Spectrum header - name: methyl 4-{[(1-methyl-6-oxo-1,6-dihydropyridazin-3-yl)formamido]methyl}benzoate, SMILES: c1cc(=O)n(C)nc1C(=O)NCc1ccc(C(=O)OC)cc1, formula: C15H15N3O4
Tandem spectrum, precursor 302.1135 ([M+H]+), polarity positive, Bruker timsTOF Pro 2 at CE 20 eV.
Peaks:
mass = 121.0653; abundance = 64 | mass = 133.0526; abundance = 22 | mass = 137.0352; abundance = 31 | mass = 149.0601; abundance = 999 | mass = 270.0879; abundance = 569 |
mass = 302.1138; abundance = 27
